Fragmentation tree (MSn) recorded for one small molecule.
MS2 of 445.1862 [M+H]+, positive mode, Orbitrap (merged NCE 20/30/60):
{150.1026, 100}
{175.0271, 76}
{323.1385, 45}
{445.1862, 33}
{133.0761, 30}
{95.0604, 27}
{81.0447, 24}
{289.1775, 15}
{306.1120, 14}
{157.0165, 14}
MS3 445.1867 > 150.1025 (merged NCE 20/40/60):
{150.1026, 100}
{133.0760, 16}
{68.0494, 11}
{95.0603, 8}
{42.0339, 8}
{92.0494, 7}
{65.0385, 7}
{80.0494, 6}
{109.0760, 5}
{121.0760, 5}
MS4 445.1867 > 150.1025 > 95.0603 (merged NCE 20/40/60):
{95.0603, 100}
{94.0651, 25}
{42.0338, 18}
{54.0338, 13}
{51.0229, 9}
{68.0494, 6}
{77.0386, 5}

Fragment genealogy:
C20H26ClN8O2+ -(C12H14ClN5O2)-> C8H12N3+ -(C3H5N)-> C5H7N2+
From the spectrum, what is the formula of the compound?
C20H25ClN8O2
Resolved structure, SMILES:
CCc1n[nH]c(C(=O)N2CC(NC(=O)CCc3cn[nH]c3)C(c3cnn(C)c3)C2)c1Cl
